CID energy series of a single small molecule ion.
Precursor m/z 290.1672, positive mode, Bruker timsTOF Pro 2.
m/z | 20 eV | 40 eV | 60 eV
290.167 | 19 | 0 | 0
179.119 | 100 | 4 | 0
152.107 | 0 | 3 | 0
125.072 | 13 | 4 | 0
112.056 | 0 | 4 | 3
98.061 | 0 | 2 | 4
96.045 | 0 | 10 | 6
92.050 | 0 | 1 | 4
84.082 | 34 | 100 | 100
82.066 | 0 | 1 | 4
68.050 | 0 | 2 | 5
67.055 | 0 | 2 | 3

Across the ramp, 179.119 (C10H15N2O+) is the base peak at the low end and 84.082 (C5H10N+) at the high end.
adduct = [M+H]+
fragments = 179.119 C10H15N2O+, 125.072 C6H9N2O+, 96.045 C5H6NO+, 84.082 C5H10N+
formula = C16H20FN3O
smiles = N#CCCCC(=O)N1CCC(Nc2ccccc2F)CC1
